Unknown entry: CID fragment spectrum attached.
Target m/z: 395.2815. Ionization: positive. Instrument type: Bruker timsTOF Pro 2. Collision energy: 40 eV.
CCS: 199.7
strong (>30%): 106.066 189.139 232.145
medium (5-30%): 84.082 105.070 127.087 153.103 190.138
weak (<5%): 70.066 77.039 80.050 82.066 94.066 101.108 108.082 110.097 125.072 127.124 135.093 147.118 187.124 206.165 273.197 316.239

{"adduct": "[M+H]+", "formula": "C24H34N4O", "smiles": "Cc1cccc(C(C)(C)CNC(=O)NC2CCN(C(C)c3ccncc3)CC2)c1"}
